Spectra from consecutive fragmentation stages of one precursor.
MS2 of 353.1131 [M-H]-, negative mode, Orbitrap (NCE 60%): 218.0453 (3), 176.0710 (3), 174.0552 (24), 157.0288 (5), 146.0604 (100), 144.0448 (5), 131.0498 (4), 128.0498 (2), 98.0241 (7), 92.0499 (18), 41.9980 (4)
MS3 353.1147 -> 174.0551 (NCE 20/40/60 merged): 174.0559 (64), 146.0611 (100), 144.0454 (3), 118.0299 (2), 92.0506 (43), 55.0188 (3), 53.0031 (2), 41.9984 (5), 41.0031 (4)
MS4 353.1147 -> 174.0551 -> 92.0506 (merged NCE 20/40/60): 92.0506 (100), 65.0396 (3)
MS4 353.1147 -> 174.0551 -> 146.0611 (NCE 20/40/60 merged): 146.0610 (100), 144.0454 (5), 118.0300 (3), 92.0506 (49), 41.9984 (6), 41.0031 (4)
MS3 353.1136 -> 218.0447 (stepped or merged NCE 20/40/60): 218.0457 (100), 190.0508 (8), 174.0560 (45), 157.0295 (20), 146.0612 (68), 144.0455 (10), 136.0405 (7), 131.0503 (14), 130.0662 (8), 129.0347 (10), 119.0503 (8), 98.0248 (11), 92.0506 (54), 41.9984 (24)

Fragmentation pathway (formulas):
C19H17N2O5- -(C9H9NO3)-> C10H8NO2- -(C4H2O2)-> C6H6N-
C19H17N2O5- -(C9H9NO3)-> C10H8NO2- -(CO)-> C9H8NO-
C19H17N2O5- -(C8H9NO)-> C11H8NO4-
{"formula": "C19H18N2O5", "smiles": "c1cc(OC)cc(N2CC(C(=O)Nc3cccc(C(=O)O)c3)CC2=O)c1"}
